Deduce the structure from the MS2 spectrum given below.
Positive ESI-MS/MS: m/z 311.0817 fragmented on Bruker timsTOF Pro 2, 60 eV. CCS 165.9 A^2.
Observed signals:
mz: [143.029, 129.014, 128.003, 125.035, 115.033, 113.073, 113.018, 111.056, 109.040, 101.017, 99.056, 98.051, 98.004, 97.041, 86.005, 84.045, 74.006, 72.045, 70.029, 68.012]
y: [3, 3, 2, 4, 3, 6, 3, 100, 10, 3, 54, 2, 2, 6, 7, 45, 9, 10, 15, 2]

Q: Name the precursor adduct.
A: [M+H]+
Q: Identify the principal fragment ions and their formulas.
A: 111.056 C5H7N2O+; 109.040 C5H5N2O+; 99.056 C4H7N2O+; 97.041 C4H5N2O+; 86.005 C3H4NS+; 84.045 C4H6NO+; 74.006 C2H4NS+; 70.029 C3H4NO+
Q: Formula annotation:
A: C12H14N4O4S
Q: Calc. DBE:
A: 8
Q: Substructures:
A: amide, thioether
Q: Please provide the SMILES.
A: C(SCC(=O)Nc1cc(C)on1)C(=O)Nc1cc(C)on1
